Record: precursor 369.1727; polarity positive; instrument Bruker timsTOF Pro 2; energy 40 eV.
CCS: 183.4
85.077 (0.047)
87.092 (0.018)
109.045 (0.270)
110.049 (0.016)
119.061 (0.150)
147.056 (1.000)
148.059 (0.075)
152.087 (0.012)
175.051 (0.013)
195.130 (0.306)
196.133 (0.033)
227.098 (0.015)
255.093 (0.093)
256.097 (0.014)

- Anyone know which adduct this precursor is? [M+H]+
- Exact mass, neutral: 368.1649
- Possible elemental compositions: C20H21FN4O2 (+1.5 ppm), C20H29FOS2 (+2.8 ppm), C15H30ClN2O4P (+6.1 ppm); 72 CHNOPSFCl formulas within 10 ppm
- Composition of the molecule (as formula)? C20H21FN4O2
- Key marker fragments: 109.045 = fluorobenzyl
- Proposed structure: O=C(Cn1c(=O)[nH]c2ccccc21)N1CCN(Cc2cccc(F)c2)CC1
